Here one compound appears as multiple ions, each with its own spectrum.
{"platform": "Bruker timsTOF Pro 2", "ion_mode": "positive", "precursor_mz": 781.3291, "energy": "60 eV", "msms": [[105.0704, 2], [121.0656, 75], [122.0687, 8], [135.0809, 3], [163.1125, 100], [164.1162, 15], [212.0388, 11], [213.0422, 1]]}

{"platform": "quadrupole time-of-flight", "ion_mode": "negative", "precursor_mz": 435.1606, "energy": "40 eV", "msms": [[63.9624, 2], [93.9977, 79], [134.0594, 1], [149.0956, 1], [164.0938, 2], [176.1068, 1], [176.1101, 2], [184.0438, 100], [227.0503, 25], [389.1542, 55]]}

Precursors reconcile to 390.1609 from 781.3291 as [2M+H]+, 390.1624 from 435.1606 as [M+HCOO]-.
What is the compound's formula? C20H26N2O4S
Which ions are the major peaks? from the [M+HCOO]- precursor, 389.1542 C20H25N2O4S-, 184.0438 C8H10NO2S-, 93.9977 CH4NO2S-
Resolved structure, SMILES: c1(C)cc(OCCC)ccc1CNC(=O)c1cc(S(=O)(=O)NC)ccc1C
